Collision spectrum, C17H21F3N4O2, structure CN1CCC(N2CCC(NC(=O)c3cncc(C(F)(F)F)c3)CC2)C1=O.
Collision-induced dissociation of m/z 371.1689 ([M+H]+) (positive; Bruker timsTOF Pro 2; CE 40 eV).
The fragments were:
+ [0-5%]: 112.1133 [C7H14N+],122.0972. ++ [5-30%]: 99.0926 [C5H11N2+],110.0975 [C7H12N+],174.0170 [C7H3F3NO+],179.1187,181.1345,229.0589 [C10H8F3N2O+],243.0750 [C11H10F3N2O+],257.0908 [C12H12F3N2O+],371.1704 [C17H22F3N4O2+]. +++ [30-100%]: 127.0875 [C6H11N2O+],300.1328 [C14H17F3N3O+].
